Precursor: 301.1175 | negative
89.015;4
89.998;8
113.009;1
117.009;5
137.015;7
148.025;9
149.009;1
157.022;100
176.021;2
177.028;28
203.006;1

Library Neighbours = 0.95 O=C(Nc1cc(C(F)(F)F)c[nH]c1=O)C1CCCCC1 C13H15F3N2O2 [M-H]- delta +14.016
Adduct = [M-H]-
Formula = C14H17F3N2O2
Fragments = 177.028 C6H4F3N2O-; 157.022 C6H3F2N2O-; 148.025 C5H3F3N2-; 117.009 C6HN2O-; 89.998 C5NO-
Rdbe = 6
Smiles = CC1CCCC(C(=O)Nc2cc(C(F)(F)F)c[nH]c2=O)C1
Instrument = Bruker timsTOF Pro 2
Collision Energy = 60 eV
Ccs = 171.8
